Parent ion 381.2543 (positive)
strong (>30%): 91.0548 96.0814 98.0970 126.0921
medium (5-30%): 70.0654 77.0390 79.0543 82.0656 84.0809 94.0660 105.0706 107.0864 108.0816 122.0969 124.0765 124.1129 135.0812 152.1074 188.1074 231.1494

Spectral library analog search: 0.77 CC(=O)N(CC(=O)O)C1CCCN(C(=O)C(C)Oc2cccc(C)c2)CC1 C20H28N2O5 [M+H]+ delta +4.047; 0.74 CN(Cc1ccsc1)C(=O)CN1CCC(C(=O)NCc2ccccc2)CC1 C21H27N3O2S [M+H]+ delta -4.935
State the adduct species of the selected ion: [M+H]+
Anyone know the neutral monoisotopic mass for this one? 380.2464
Which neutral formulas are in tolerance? C19H35F3N2S (-0.7 ppm), C24H32N2O2 (+1.7 ppm), C16H36N4O4S (+3.4 ppm), C19H30F2N6 (-7.8 ppm), C17H37N2O5P (+7.9 ppm); 33 CHNOPSFCl formulas within 10 ppm
MolecularFormula: C24H32N2O2
Deduced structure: Cc1ccc(OCCCN2CCC(C(=O)NCc3ccccc3)CC2)cc1C
Instrument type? Bruker timsTOF Pro 2
Collision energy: 60 eV
CCS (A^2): 195.2
